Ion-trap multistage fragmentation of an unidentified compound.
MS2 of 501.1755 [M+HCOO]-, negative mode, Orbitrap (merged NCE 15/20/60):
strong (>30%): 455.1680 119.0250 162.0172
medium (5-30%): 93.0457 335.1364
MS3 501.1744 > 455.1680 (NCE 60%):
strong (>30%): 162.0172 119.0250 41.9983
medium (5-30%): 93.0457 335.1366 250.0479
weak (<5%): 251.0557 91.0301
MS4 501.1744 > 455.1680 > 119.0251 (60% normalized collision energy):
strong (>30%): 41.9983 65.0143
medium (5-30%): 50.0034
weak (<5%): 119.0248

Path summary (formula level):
C25H24F3N4O4- -(CH2O2)-> C24H22F3N4O2- -(C18H19F3N2O)-> C6H3N2O-
Question: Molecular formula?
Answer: C24H23F3N4O2
Question: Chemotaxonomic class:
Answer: Piperidines / Benzylpiperidines
Question: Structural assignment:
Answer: O=C(Nc1cccnc1)N1CCC(Cc2cccc(Oc3ccc(C(F)(F)F)cn3)c2)CC1
